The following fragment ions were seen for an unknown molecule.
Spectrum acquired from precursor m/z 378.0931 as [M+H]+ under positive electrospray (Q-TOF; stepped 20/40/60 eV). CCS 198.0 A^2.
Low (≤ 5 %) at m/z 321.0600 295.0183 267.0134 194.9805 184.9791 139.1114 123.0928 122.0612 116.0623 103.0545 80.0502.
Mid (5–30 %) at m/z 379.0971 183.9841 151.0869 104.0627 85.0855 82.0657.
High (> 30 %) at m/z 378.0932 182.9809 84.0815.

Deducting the [M+H]+ adduct from the precursor gives 378.0931 - 1.0073 = 377.0858 Da.
The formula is C16H20BrN5O (+1.9 ppm, RDBE 9).
The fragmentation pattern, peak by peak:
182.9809 C8H8Br+, loss of C8H13N5O
104.0627 C8H8+, loss of C8H13BrN5O
84.0815 C5H10N+, loss of C11H11BrN4O; tetrahydropyridinium (piperidine type)
82.0657 C5H8N+, loss of C11H13BrN4O
Here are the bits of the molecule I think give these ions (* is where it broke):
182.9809 *Cc1ccc(Br)cc1C
104.0627 *Cc1ccc(*)cc1C
84.0815 *C1CCNCC1
82.0657 *C1CCNCC1
Structure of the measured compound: N-[(4-bromo-2-methylphenyl)methyl]-1-(piperidin-4-yl)-1H-1,2,3-triazole-4-carboxamide, C16H20BrN5O, Cc1cc(Br)ccc1CNC(=O)c1cn(C2CCNCC2)nn1.
